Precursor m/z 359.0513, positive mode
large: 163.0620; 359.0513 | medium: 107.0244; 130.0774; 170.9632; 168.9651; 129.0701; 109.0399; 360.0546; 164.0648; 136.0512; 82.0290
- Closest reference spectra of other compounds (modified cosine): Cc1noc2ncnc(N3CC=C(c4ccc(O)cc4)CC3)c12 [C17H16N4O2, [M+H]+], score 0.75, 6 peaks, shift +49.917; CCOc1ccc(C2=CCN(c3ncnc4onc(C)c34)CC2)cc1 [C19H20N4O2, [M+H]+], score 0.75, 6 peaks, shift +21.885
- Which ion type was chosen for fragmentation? [M+H]+
- Anyone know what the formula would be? C16H15BrN4O
- Write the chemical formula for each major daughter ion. 168.9651 C7H6Br+; 163.0620 C7H7N4O+; 130.0774 C10H10+
- Can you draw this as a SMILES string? Cc1noc2ncnc(N3CC(Cc4ccccc4Br)C3)c12
- Which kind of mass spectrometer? Bruker timsTOF Pro 2
- Energy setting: 20/40/60 eV combined
- Collision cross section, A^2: 171.7
